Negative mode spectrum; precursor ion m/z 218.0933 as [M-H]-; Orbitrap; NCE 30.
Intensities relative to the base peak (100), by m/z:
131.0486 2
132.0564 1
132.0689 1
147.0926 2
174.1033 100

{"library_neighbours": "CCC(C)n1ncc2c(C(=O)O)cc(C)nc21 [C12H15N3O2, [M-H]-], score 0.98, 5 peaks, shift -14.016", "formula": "C11H13N3O2", "fragments": "174.1033 C10H12N3-", "neutral_losses": "CO2 (carbon dioxide) to 174.1033", "smiles": "Cc1cc(C(=O)O)c2cnn(C(C)C)c2n1"}
